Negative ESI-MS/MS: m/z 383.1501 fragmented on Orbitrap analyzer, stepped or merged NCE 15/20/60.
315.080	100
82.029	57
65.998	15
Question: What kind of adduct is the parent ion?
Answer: [M+Cl]-
Question: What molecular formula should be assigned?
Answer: C18H20N8
Question: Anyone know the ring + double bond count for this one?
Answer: 13
Question: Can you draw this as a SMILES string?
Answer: c1cn(-c2cc(N3CCN(c4cc(C5CC5)ncn4)CC3)ncn2)cn1
